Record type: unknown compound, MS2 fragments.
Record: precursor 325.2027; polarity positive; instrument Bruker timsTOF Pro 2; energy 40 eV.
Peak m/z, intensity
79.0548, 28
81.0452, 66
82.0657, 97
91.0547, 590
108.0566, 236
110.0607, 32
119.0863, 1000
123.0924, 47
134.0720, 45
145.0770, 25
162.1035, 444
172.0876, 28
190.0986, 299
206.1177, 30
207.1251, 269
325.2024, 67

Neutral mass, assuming [M+H]+: 325.2027 - 1.0073 = 324.1954 Da.
Even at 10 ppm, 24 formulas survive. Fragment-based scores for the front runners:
C19H24N4O +1.3 ppm, 100%
C16H25FN4O2 -2.3 ppm, 99%
C12H21FN10 +6.0 ppm, 81%
C16H28N4OS -9.1 ppm, 99%
Parsimony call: C19H24N4O (+1.3 ppm, RDBE 10) beats C16H25FN4O2, which covers the fragments equally but needs more heteroatom kinds.
Assign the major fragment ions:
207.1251 C10H15N4O+, loss of C9H10
190.0986 C10H12N3O+, loss of C9H13N
162.1035 C9H12N3+, loss of C10H13NO
134.0720 C7H8N3+, loss of C12H17NO
119.0863 C9H11+, loss of C10H14N4O
110.0607 C6H8NO+, loss of C13H17N3
108.0566 C5H6N3+, loss of C14H19NO
82.0657 C5H8N+, loss of C14H17N3O
81.0452 C4H5N2+, loss of C15H20N2O
Which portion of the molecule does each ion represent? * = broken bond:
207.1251 *NC(=O)C1CCN(c2cnccn2)CC1
190.0986 *C(=O)C1CCN(c2cnccn2)CC1
162.1035 *C1CCN(c2cnccn2)CC1
119.0863 *C(C)(C)c1ccccc1
Structure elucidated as CC(C)(NC(=O)C1CCN(c2cnccn2)CC1)c1ccccc1; its formula is C19H24N4O.
